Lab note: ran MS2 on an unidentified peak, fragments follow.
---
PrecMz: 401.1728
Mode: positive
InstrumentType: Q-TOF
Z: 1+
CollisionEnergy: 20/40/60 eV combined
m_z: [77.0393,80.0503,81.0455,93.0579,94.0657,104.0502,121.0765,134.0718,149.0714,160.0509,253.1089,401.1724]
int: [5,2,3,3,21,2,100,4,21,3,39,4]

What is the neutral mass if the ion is [M+H]+? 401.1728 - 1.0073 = 400.1655 Da.
The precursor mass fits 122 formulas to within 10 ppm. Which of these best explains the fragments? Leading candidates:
C17H23F3N6S -0.4 ppm, 100%
C19H21FN6O3 -1.0 ppm, 100%
C22H20N6O2 +1.9 ppm, 100%
C20H25N4O3P -2.3 ppm, 100%
Result: C22H20N6O2 (+1.9 ppm, RDBE 16). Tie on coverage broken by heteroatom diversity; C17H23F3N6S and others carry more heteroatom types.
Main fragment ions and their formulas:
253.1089 C14H13N4O+, loss of C8H8N2O
134.0718 C7H8N3+, loss of C15H13N3O2
121.0765 C7H9N2+, loss of C15H12N4O2
94.0657 C6H8N+, loss of C16H13N5O2
77.0393 C6H5+, loss of C16H16N6O2; phenyl
Here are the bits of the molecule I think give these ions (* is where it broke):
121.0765 *C1CCc2cn[nH]c2C1
94.0657 *Nc1ccccc1
77.0393 *c1ccccc1
The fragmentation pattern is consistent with O=C(Nc1ccccc1)Nc1ccc(-c2noc(C3CCc4cn[nH]c4C3)n2)cc1, formula C22H20N6O2.
